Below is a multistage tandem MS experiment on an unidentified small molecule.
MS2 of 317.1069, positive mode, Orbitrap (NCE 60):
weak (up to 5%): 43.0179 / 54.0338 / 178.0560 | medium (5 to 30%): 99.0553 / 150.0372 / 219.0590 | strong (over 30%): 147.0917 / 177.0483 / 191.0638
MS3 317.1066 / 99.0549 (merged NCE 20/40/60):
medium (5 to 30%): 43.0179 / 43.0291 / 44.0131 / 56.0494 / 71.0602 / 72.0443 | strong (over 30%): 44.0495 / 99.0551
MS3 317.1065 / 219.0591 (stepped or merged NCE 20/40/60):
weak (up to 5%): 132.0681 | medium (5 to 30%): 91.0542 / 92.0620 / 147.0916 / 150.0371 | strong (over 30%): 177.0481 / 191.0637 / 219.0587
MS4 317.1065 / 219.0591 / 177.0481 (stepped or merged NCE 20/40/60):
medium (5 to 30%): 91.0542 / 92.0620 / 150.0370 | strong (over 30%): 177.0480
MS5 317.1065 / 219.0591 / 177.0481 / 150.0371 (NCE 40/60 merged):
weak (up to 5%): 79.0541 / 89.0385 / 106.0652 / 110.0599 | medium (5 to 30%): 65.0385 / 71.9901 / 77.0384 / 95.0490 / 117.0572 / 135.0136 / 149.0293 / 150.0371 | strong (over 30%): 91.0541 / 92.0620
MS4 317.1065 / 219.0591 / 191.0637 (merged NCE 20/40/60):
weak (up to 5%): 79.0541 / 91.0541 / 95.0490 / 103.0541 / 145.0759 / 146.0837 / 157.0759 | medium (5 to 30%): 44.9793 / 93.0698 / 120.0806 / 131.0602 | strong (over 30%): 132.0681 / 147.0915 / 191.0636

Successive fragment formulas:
C15H17N4O2S+, minus C11H10N2OS gives C4H7N2O+
C15H17N4O2S+, minus C4H6N2O gives C11H11N2OS+, minus C2H2O gives C9H9N2S+, minus CHN gives C8H8NS+
C15H17N4O2S+, minus C4H6N2O gives C11H11N2OS+, minus CO gives C10H11N2S+
- Which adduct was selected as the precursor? [M+H]+
- Which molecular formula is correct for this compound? C15H16N4O2S
- What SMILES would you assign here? c1c(C)c(C)cc2nc(SCC(=O)Nc3cc(C)on3)[nH]c12
